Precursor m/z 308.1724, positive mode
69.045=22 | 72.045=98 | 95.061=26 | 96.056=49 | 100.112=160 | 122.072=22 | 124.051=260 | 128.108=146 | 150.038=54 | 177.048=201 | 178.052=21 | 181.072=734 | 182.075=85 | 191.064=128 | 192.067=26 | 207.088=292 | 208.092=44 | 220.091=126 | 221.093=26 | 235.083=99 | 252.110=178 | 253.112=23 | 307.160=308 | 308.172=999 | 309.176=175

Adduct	[M+H]+
Neutral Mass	307.1644
Formula	C14H21N5O3
Neutral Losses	C4H8 (butene) to 252.110
Smiles	C(=O)(NC(C)(C)C)C(C)n1cnc2c1c(=O)n(C)c(=O)n2C
Instrument	Bruker timsTOF Pro 2
Collision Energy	20/40/60 eV combined
Ccs	176.4
